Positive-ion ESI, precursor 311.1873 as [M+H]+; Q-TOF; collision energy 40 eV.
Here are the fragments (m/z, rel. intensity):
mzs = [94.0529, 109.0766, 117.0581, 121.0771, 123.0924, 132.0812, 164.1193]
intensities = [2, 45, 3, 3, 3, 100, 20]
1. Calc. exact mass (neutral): 310.1794
2. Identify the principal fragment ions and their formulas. 164.1193 C9H14N3+; 132.0812 C9H10N+; 109.0766 C6H9N2+
3. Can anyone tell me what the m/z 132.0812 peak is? C9H10N+
4. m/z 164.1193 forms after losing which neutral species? C9H9NO
5. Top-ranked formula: C18H22N4O
6. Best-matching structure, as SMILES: CC(C(=O)N1CCc2ccccc21)N1CCc2c(ncn2C)C1
7. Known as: 1-(2,3-dihydro-1H-indol-1-yl)-2-{1-methyl-1H,4H,5H,6H,7H-imidazo[4,5-c]pyridin-5-yl}propan-1-one
